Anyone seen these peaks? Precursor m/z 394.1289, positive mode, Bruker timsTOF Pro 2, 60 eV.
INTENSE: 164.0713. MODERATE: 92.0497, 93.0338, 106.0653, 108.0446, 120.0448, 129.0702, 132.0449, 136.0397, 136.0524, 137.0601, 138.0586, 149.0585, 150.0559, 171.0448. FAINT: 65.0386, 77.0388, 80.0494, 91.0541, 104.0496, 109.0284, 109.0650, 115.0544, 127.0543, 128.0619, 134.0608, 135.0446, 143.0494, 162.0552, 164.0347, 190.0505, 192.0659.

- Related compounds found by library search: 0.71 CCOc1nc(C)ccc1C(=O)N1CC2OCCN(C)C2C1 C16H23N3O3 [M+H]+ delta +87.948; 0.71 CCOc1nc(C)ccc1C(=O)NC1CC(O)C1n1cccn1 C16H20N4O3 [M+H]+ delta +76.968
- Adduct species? [M+H]+
- Formulas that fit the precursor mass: C12H23ClF3N5O2S (+0.8 ppm), C22H19NO6 (+1.0 ppm), C11H23F3N5O3PS (+1.3 ppm), C17H26Cl2FN3S (+2.0 ppm); 135 CHNOPSFCl formulas within 10 ppm
- Best-fit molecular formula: C22H19NO6
- Label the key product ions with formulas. 164.0713 C9H10NO2+; 137.0601 C8H9O2+; 108.0446 C6H6NO+
- Substructures: ester; amide; methoxy; benzene ring
- Can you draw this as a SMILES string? COC(=O)c1ccc2ccccc2c1OCC(=O)Nc1ccc2c(c1)OCCO2
- What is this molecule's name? methyl 1-{[(2,3-dihydro-1,4-benzodioxin-6-yl)carbamoyl]methoxy}naphthalene-2-carboxylate
